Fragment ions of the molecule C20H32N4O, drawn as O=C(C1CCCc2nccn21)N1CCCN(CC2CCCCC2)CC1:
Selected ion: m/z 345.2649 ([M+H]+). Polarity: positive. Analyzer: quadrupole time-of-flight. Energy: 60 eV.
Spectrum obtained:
mz,intensity,formula
81.0339,4,C5H5O+
81.0459,16,C4H5N2+
82.0535,2,C4H6N2+
95.0612,4,C5H7N2+
106.0530,11,C6H6N2+
107.0609,4,C6H7N2+
119.0611,21,C7H7N2+
121.0769,100,C7H9N2+
123.0921,4,C7H11N2+
149.0715,30,C8H9N2O+
151.0873,4,C8H11N2O+
192.1136,2,C10H14N3O+
197.2004,3,C12H25N2+
CCS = 187.0
